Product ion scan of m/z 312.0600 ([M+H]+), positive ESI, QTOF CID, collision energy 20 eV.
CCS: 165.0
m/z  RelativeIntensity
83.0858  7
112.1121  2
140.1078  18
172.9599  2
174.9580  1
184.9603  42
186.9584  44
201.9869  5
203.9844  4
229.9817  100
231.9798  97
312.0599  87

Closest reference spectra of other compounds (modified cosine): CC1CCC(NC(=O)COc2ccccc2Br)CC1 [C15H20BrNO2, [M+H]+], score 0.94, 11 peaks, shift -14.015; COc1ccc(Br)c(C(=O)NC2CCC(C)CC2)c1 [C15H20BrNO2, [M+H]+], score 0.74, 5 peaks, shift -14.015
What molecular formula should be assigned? C14H18BrNO2
Assign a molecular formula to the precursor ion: C14H19BrNO2+
Write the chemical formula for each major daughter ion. 229.9817 C8H9BrNO2+, 184.9603 C7H6BrO+, 140.1078 C8H14NO+
Neutral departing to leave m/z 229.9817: C6H10
Functional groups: amide, benzene ring, aryl bromide
Deduced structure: O=C(COc1ccccc1Br)NC1CCCCC1
